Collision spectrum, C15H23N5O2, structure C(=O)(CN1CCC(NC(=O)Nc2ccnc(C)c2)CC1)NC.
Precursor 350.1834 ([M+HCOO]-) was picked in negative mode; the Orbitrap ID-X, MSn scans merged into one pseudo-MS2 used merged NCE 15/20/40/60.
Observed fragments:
41.9983 (rel. 1000) = CNO-
44.9977 (rel. 80)
65.0144 (rel. 39) = C3HN2-
67.0301 (rel. 65) = C3H3N2-
107.0614 (rel. 812) = C6H7N2-
139.0877 (rel. 209) = C7H11N2O-
196.1086 (rel. 621) = C9H14N3O2-
304.1774 (rel. 372) = C15H22N5O2-
